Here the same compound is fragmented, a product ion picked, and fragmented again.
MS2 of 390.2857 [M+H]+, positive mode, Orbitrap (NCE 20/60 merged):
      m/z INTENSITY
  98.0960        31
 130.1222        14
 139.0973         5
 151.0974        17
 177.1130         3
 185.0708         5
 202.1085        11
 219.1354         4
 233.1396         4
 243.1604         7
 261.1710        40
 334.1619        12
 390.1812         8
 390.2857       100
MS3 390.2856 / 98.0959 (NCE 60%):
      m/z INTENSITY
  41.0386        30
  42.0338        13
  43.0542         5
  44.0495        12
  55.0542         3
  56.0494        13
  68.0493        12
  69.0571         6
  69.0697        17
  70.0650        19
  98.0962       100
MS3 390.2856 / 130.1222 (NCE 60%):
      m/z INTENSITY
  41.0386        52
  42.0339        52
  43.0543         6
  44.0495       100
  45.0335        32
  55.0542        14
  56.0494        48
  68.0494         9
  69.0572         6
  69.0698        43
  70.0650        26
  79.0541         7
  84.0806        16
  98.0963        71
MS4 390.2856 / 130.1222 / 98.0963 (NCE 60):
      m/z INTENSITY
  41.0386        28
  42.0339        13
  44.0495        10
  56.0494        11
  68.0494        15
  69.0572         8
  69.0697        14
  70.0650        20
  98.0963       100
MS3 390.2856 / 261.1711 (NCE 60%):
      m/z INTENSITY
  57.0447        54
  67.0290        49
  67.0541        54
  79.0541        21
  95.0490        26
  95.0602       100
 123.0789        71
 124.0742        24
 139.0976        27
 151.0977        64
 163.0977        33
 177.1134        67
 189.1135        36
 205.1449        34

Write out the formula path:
C21H36N5O2+, minus C15H24N4O2 gives C6H12N+
C21H36N5O2+, minus C14H20N4O gives C7H16NO+, minus CH4O gives C6H12N+
C21H36N5O2+, minus C7H15NO gives C14H21N4O+
What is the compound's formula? C21H35N5O2. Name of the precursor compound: 3-{1-[6-(ETHYLAMINO)PYRIMIDIN-4-YL]PIPERIDIN-4-YL}-1-[4-(METHOXYMETHYL)PIPERIDIN-1-YL]PROPAN-1-ONE. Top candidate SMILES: CCNc1cc(N2CCC(CCC(=O)N3CCC(COC)CC3)CC2)ncn1.
